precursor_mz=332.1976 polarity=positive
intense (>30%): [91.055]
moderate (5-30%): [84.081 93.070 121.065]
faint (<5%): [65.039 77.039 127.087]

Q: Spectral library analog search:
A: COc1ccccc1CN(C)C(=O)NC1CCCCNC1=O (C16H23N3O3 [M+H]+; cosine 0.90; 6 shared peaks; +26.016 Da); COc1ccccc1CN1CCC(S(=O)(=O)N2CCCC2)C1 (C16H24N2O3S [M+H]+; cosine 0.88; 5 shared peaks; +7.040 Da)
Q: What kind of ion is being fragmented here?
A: [M+H]+
Q: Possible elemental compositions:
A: C9H27FN7O3P (+1.9 ppm), C18H25N3O3 (+2.2 ppm), C15H29ClF3NO (+4.1 ppm); 24 CHNOPSFCl formulas within 10 ppm
Q: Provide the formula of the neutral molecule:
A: C18H25N3O3
Q: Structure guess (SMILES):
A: C=CCNC(=O)NC1CCN(C(=O)Cc2ccccc2OC)CC1
Q: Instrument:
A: Bruker timsTOF Pro 2
Q: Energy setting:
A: 60 eV
Q: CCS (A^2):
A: 181.4
